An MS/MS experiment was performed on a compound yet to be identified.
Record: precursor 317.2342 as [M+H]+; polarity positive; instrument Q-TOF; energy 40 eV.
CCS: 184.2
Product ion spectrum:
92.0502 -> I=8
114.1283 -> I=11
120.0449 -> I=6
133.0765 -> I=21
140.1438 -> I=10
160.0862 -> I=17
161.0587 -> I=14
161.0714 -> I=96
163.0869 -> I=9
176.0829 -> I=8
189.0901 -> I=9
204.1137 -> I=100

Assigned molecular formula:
C18H28N4O
Report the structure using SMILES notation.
C1(C)(C)CCCN(CCNC(=O)c2cnc(C)nc2C2CC2)C1
